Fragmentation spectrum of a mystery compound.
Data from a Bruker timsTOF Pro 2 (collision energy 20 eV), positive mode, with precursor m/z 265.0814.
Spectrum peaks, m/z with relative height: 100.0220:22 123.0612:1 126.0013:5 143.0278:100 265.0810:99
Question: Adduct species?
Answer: [M+H]+
Question: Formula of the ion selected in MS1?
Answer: C13H14FN2OS+
Question: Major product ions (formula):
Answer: 143.0278 C5H7N2OS+; 126.0013 C5H4NOS+; 100.0220 C4H6NS+
Question: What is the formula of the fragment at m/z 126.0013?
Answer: C5H4NOS+
Question: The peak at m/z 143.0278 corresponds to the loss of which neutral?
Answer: C8H7F
Question: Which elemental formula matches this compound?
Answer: C13H13FN2OS
Question: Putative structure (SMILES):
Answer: Cc1ncsc1C(=O)NC(C)c1ccc(F)cc1
